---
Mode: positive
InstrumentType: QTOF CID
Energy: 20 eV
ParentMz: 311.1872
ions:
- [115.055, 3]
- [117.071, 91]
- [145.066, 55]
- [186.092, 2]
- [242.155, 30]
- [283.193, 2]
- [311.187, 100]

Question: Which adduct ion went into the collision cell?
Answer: [M+H]+
Question: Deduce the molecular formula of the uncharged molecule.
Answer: C18H22N4O
Question: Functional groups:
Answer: amide, benzene ring, piperidine
Question: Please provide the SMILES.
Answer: O=C(N1CCCC(Cn2cncn2)C1)C1(c2ccccc2)CC1
